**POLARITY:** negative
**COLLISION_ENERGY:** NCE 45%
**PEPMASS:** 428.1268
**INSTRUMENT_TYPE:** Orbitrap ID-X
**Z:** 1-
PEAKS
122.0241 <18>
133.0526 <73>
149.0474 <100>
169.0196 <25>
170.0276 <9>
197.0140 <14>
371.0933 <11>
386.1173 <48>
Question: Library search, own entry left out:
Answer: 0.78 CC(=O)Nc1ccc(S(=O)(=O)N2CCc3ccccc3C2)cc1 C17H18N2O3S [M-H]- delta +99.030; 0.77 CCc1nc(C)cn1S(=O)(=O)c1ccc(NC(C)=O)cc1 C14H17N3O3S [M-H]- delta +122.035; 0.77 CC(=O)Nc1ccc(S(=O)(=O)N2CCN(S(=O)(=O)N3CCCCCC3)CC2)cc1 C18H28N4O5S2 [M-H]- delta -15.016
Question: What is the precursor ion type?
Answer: [M-H]-
Question: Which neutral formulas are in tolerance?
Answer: C11H18F3N9O6 (+2.0 ppm), C16H30Cl2N3O4P (-2.4 ppm), C21H23N3O5S (-4.1 ppm), C11H27ClF3N7OS2 (-4.3 ppm); 104 CHNOPSFCl formulas within 5 ppm
Question: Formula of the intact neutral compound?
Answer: C21H23N3O5S
Question: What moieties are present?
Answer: amide, lactam, methoxy, sulfonamide, benzene ring, pyrrolidine
Question: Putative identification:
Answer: N-[4-({5-METHOXY-1-METHYL-2-OXO-1,2-DIHYDROSPIRO[INDOLE-3,3'-PYRROLIDIN]-1'-YL}SULFONYL)PHENYL]ACETAMIDE
Question: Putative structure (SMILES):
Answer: COc1ccc2c(c1)C1(CCN(S(=O)(=O)c3ccc(NC(C)=O)cc3)C1)C(=O)N2C
